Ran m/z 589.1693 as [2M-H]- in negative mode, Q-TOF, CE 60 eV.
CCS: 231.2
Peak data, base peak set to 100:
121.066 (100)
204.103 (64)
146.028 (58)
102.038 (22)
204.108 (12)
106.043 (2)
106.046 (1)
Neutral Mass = 295.0878
Formula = C14H17NO4S
Groups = carboxylic acid, amide, methoxy, thioether, benzene ring
Smiles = COc1cccc(CC(=O)NC2(C(=O)O)CCSC2)c1
